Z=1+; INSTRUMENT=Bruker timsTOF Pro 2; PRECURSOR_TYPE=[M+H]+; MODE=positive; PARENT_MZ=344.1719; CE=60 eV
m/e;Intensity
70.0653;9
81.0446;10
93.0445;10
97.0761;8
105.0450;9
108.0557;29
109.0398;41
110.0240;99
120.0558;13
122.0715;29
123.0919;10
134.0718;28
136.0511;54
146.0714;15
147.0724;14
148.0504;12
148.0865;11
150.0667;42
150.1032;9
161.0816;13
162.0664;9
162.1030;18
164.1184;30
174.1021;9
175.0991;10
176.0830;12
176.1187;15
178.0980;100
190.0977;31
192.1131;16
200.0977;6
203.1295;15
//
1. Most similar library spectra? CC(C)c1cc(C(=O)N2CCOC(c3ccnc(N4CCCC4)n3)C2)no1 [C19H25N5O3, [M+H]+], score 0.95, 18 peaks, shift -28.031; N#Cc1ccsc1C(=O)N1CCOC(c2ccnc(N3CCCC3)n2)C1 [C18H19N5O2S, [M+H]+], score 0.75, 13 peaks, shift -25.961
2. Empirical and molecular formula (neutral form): C17H21N5O3
3. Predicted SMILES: Cc1cc(C(=O)N2CCOC(c3ccnc(N4CCCC4)n3)C2)no1
